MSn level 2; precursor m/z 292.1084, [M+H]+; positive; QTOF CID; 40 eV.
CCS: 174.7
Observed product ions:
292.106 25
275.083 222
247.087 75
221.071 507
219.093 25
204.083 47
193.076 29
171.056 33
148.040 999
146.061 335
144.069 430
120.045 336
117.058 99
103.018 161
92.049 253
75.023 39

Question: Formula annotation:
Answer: C17H13N3O2
Question: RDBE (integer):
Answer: 13
Question: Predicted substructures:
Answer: amide; benzene ring; pyridine
Question: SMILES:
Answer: NC(=O)c1cccc(C(=O)Nc2cccc3ncccc23)c1
